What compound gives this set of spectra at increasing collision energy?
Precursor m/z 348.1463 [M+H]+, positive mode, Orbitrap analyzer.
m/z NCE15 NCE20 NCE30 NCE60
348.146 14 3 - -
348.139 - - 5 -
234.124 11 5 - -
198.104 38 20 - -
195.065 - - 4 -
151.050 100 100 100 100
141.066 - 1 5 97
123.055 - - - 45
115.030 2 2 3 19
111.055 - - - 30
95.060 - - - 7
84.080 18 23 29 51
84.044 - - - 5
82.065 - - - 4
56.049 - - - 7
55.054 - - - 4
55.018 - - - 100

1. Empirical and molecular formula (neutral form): C16H18FN5O3
2. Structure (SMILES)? Cc1cc(=O)n(CC(=O)N2CCC(Oc3ncc(F)cn3)CC2)cn1
